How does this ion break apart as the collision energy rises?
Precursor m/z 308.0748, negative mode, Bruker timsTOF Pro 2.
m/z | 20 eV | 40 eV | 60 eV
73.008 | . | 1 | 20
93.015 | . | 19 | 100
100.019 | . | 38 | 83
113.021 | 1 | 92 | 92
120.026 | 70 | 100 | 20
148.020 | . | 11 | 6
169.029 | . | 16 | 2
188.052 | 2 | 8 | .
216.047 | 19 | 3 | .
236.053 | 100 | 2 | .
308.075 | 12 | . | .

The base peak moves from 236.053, C12H8F2NO2-, at the lowest energy to 93.015, C6H2F-, at the highest.
{"adduct": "[M-H]-", "fragments": "236.053 C12H8F2NO2-; 216.047 C12H7FNO2-; 148.020 C8H3FNO-; 120.026 C7H3FN-; 113.021 C6H3F2-; 93.015 C6H2F-; 73.008 C6H-", "formula": "C15H13F2NO4", "smiles": "Fc1c(F)cccc1CN(CCC(=O)O)C(=O)c1ccoc1"}
